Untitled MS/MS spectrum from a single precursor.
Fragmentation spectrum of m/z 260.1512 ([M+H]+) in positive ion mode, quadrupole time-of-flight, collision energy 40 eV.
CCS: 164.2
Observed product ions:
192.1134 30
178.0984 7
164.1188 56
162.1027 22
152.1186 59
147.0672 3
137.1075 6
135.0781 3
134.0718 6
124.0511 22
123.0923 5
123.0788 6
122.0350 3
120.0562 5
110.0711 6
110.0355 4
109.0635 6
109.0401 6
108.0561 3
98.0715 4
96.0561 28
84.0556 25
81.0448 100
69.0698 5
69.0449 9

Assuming [M+H]+, what neutral mass results? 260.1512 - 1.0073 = 259.1439 Da.
Neutral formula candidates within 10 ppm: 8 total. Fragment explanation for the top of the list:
C10H18FN5O2 -2.0 ppm, 82%
C13H17N5O +2.4 ppm, 100%
C11H22N3O2P -4.0 ppm, 83%
C12H22ClN3O -4.7 ppm, 60%
The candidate C13H17N5O wins on explained fragment intensity; error +2.4 ppm, RDBE 8.
Formulas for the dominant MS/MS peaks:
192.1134 C10H14N3O+, loss of C3H4N2
164.1188 C9H14N3+, loss of C4H4N2O
162.1027 C9H12N3+, loss of C4H6N2O
152.1186 C8H14N3+, loss of C5H4N2O
124.0511 C5H6N3O+, loss of C8H12N2
96.0561 C4H6N3+, loss of C9H12N2O
84.0556 C3H6N3+, loss of C10H12N2O
81.0448 C4H5N2+, loss of C9H13N3O
69.0449 C3H5N2+, loss of C10H13N3O
Substructure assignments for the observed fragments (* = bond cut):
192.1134 *CC(=O)Nc1cc(C2CCCC2)[nH]n1
152.1186 *Nc1cc(C2CCCC2)[nH]n1
124.0511 *NC(=O)Cn1cccn1
84.0556 *Nc1cc(*)[nH]n1
Annotation: O=C(Cn1cccn1)Nc1cc(C2CCCC2)[nH]n1, C13H17N5O
